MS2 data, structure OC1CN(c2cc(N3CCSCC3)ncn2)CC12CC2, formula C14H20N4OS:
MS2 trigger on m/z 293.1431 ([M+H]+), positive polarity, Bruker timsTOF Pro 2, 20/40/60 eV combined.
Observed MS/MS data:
mz:293.143 ab:1.00 C14H21N4OS+
mz:275.133 ab:0.26 C14H19N4S+
mz:209.086 ab:0.11 C9H13N4S+
mz:247.101 ab:0.05 C12H15N4S+
mz:135.067 ab:0.05 C6H7N4+
mz:149.083 ab:0.04 C7H9N4+
mz:201.114 ab:0.04 C11H13N4+
